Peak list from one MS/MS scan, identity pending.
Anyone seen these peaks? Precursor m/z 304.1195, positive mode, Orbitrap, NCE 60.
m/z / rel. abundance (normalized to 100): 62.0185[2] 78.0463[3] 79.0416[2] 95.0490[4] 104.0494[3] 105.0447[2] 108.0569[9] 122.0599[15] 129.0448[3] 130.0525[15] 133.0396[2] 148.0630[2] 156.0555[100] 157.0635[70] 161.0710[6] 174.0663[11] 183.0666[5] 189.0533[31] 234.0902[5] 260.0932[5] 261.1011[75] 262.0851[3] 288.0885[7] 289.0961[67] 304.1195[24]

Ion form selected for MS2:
[M+H]+
Neutral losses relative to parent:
CH3 (a methyl radical) to 289.0961
Deduce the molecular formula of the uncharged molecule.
C17H13N5O
Total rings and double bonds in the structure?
14
Predicted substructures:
methoxy; benzene ring; pyridine; pyrimidine
Structural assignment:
COc1ccc(-c2nc3nccc(-c4ccncc4)n3n2)cc1
What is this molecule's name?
2-(4-methoxyphenyl)-7-(pyridin-4-yl)[1,2,4]triazolo[1,5-a]pyrimidine
